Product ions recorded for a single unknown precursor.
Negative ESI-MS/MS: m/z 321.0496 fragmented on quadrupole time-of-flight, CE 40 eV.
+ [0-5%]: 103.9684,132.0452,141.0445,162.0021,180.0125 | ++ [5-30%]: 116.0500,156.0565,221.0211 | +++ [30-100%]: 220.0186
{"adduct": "[M-H]-", "formula": "C13H14N4O2S2", "smiles": "Cc1ccc(C#N)cc1S(=O)(=O)Nc1nnc(C(C)C)s1"}
